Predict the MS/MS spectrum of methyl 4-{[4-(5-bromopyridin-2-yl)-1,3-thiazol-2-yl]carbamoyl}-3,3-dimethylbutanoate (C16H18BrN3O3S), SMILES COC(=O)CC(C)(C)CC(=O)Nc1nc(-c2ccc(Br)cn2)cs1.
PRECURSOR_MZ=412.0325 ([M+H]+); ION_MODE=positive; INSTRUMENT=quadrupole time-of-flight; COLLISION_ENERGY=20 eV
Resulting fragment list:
   peak_mz       Int. assignment
================================
   129.091         63   C7H13O2+
   157.086        340   C8H13O3+
   255.954        999 C8H7BrN3S+
   380.007        245 C15H15BrN3O2S+
   412.033        880 C16H19BrN3O3S+
Collision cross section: 188.9
